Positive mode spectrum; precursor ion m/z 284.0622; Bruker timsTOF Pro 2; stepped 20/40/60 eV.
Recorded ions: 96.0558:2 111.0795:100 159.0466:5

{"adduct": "[M+H]+", "neutral_mass": "283.0546", "formula": "C12H14ClN3OS", "fragments": "159.0466 C5H9N3OS+", "groups": "benzene ring, aryl chloride", "smiles": "Cc1nnc(CS(=O)Cc2cccc(Cl)c2)n1C"}
